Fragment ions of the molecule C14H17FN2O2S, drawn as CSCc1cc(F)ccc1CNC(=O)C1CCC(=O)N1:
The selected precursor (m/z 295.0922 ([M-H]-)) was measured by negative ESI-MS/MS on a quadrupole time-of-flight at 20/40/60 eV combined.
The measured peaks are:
295.093 53 C14H16FN2O2S-
249.104 70 C13H14FN2O2-
247.089 57 C13H12FN2O2-
229.079 39 C13H10FN2O-
136.057 16 C8H7FN-
134.042 15 C8H5FN-
127.051 100 C5H7N2O2-
109.042 61
